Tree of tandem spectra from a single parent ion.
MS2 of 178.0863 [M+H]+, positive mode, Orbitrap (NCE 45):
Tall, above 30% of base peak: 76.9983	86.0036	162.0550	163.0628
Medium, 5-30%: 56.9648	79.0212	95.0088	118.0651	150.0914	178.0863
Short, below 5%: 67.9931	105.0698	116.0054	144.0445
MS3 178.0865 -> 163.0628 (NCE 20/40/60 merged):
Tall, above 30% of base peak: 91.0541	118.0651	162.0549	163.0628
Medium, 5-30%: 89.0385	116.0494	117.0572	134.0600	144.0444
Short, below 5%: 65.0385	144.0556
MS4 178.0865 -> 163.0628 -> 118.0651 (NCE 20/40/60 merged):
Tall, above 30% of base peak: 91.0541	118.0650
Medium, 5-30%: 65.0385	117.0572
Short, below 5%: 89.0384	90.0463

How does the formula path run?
C10H12NO2+ -(CH3)-> C9H9NO2+ -(CHO2)-> C8H8N+
Assigned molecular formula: C10H11NO2
Connectivity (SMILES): O=C(O)c1ccc2c(c1)N(C)CC2
Library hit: 1-methylindoline-6-carboxylic acid
